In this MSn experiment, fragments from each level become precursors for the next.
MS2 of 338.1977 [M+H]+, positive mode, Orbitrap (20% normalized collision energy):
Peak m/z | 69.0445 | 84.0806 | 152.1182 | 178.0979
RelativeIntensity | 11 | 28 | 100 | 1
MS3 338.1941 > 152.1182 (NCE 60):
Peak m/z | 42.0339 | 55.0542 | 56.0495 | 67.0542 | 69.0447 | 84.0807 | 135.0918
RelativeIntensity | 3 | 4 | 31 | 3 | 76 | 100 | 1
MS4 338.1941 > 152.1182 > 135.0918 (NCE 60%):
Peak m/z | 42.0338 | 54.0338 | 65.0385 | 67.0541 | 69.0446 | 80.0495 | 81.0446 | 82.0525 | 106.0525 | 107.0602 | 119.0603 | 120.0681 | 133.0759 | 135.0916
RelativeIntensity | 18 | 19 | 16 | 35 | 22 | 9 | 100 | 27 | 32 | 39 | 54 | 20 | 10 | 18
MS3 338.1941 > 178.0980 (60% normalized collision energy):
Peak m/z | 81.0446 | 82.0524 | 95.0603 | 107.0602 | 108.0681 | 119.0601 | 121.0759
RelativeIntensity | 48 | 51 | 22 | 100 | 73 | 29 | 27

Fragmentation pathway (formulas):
C19H24N5O+ -(C11H10N2O)-> C8H14N3+ -(H3N)-> C8H11N2+
C19H24N5O+ -(C10H12N2)-> C9H12N3O+
- Molecular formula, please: C19H23N5O
- Give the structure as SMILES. O=C(NCCc1c[nH]c2ccccc12)N1CCCCC1c1ncc[nH]1
